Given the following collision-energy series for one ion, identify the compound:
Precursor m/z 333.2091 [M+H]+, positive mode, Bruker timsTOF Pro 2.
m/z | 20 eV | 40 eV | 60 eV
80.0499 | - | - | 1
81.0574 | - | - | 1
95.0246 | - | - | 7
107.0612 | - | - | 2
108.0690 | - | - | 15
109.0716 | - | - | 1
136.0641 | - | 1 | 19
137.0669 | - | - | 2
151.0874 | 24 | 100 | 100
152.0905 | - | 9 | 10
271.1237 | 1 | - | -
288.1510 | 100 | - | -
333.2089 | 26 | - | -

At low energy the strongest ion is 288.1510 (C16H19FN3O+), but at high energy 151.0874 (C8H11N2O+) outgrows it.
fragments: 288.1510 C16H19FN3O+; 151.0874 C8H11N2O+; 136.0641 C7H8N2O+
formula: C18H25FN4O
smiles: CN(C)C(CNC(=O)c1cc(C(C)(C)C)n[nH]1)c1cccc(F)c1
